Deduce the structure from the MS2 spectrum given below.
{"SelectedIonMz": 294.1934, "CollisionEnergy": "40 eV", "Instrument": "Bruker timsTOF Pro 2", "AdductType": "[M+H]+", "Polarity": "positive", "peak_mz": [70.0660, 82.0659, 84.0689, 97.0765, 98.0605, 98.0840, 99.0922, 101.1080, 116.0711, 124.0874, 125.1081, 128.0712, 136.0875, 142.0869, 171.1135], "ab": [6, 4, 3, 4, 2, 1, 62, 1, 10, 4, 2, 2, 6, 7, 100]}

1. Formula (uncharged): C14H23N5O2
2. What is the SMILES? C(c1nnc2n1CCCC2)N1CCN(C(=O)C(C)O)CC1
